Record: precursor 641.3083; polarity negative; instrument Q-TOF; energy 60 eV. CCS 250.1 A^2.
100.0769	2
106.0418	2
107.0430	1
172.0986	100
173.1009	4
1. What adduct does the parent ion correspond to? [2M-H]-
2. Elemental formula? C17H23NO5
3. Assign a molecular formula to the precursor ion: C34H45N2O10-
4. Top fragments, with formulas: 172.0986 C8H14NO3-
5. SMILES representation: COc1ccc(CC(=O)N(CCC(=O)O)C2CCOCC2)cc1
